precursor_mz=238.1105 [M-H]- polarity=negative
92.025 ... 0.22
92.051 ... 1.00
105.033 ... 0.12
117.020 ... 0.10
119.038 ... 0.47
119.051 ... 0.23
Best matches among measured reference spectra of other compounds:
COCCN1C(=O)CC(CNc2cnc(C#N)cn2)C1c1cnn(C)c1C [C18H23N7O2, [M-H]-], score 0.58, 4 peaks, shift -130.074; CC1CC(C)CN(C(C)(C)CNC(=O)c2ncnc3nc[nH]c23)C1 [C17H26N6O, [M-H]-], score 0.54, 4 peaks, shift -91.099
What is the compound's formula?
C13H13N5
Library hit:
3-{[2-(phenylamino)ethyl]amino}pyrazine-2-carbonitrile
Output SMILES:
N#Cc1nccnc1NCCNc1ccccc1
MS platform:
Bruker timsTOF Pro 2
CE:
60 eV
CCS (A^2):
156.2
